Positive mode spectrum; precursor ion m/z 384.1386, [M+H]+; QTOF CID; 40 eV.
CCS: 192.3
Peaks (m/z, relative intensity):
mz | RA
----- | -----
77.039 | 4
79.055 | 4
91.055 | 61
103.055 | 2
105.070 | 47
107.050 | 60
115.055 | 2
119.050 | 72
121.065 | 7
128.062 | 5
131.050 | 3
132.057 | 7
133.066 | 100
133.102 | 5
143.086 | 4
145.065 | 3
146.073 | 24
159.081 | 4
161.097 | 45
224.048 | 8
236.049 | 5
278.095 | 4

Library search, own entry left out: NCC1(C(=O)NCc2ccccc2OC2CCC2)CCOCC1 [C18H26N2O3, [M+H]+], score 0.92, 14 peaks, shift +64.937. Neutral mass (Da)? 383.1304. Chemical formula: C20H21N3O3S. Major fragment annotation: 133.066 C9H9O+, 119.050 C8H7O+, 107.050 C7H7O+, 105.070 C8H9+, 91.055 C7H7+. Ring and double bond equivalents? 12. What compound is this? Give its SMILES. CS(=O)(=O)c1ccc2ncnc(NCc3ccccc3OC3CCC3)c2c1. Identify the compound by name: N-[(2-cyclobutoxyphenyl)methyl]-6-methanesulfonylquinazolin-4-amine.
